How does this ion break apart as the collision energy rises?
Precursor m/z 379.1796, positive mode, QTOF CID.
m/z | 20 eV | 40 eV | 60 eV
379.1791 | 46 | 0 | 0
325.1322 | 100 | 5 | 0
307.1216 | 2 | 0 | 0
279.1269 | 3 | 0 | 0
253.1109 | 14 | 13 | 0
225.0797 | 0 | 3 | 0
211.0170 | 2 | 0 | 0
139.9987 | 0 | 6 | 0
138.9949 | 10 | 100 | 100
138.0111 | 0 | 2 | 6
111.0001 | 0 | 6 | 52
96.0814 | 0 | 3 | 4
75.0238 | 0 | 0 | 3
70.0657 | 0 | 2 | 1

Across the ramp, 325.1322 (C16H22ClN2O3+) is the base peak at the low end and 138.9949 (C7H4ClO+) at the high end.
Which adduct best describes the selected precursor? [M+H]+. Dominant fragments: 325.1322 C16H22ClN2O3+, 253.1109 C13H18ClN2O+, 138.9949 C7H4ClO+, 111.0001 C6H4Cl+. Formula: C20H27ClN2O3. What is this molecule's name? 4-chloro-N-{1-[2-(cyclopropylmethoxy)propanoyl]pyrrolidin-3-yl}-N-ethylbenzamide. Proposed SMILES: CCN(C(=O)c1ccc(Cl)cc1)C1CCN(C(=O)C(C)OCC2CC2)C1.
